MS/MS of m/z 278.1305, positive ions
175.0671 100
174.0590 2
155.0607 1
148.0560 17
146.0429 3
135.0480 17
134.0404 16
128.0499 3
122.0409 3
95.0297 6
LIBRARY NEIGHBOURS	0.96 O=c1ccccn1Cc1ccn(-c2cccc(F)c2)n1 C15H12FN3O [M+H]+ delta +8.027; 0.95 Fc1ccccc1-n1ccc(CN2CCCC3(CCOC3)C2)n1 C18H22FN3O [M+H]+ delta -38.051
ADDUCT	[M+H]+
NEUTRAL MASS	277.1227
FORMULA	C14H16FN3O2
PRECURSOR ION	C14H17FN3O2+
FRAGMENTS	175.0671 C10H8FN2+; 128.0499 C9H6N+; 95.0297 C6H4F+
RDBE	8
SMILES	CN(CCC(=O)O)Cc1ccn(-c2cccc(F)c2)n1
NAME	3-({[1-(3-fluorophenyl)-1H-pyrazol-3-yl]methyl}(methyl)amino)propanoic acid
INSTRUMENT	Bruker timsTOF Pro 2
COLLISION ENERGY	40 eV
CCS	165.1
